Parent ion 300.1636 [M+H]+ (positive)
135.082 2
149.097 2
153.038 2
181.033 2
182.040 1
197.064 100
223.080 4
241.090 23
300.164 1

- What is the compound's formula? C15H25NO3S
- Assign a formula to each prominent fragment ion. 241.090 C12H17O3S+; 223.080 C12H15O2S+; 197.064 C10H13O2S+
- Inferred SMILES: CCOc1cc(C)c(C(C)C)cc1S(=O)(=O)NC(C)C
- Which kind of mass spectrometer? Bruker timsTOF Pro 2
- Energy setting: 20 eV
- CCS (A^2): 171.6
